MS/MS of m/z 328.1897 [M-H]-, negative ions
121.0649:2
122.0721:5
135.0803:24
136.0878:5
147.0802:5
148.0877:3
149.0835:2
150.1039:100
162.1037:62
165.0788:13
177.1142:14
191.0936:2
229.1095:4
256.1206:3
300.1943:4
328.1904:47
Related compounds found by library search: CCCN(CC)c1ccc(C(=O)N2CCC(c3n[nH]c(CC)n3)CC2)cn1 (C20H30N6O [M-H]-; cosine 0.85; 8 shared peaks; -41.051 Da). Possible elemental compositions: C16H23N7O (+1.7 ppm), C15H27N3O5 (+5.8 ppm), C15H30F3NOS (-9.2 ppm), C16H28FN3OS (+9.9 ppm); 24 CHNOPSFCl formulas within 10 ppm. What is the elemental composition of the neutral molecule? C16H23N7O. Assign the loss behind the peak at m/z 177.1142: C7H9N3O. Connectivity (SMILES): CCc1nc(C2CCN(C(=O)c3cnc(N(C)C)cn3)CC2)n[nH]1. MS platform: Bruker timsTOF Pro 2. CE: 40 eV. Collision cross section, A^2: 193.6.
